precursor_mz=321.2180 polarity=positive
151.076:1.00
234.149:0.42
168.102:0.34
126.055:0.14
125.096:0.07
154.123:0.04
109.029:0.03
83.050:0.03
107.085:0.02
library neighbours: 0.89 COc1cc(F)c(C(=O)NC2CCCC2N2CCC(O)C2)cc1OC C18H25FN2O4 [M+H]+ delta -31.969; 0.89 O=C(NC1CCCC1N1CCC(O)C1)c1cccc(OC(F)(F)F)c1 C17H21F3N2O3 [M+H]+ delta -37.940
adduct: [M+H]+
neutral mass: 320.2100
formula: C18H28N2O3
fragments: 234.149 C14H20NO2+; 168.102 C9H14NO2+; 154.123 C9H16NO+; 151.076 C9H11O2+; 126.055 C6H8NO2+; 125.096 C8H13O+
smiles: CC(C)c1cc(C(=O)NC2CCCC2N2CCC(O)C2)c(C)o1
instrument: Bruker timsTOF Pro 2
collision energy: 40 eV
ccs: 183.4
